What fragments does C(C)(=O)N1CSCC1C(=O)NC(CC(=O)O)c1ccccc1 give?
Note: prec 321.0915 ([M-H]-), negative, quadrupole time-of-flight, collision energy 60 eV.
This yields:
mass/charge;height
84.046;1.000
102.002;0.694
85.042;0.603
127.050;0.391
103.056;0.087
68.015;0.067
97.042;0.046
118.065;0.038
